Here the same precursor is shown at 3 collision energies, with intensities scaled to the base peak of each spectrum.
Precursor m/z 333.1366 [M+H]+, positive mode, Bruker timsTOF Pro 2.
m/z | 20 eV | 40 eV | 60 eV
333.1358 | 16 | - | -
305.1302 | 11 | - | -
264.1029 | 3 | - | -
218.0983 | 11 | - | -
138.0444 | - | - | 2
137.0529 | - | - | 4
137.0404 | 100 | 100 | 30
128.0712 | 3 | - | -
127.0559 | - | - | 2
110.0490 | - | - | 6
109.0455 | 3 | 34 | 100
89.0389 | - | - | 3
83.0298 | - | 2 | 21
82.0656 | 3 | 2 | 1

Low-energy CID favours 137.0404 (C8H6FO+), whereas high-energy CID favours 109.0455 (C7H6F+).
Annotate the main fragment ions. 218.0983 C13H13FNO+; 137.0404 C8H6FO+; 109.0455 C7H6F+. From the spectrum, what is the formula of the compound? C16H17FN4O3. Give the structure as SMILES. Cc1ccc(C(=O)NC2CC(C(=O)O)CC2n2ccnn2)cc1F.
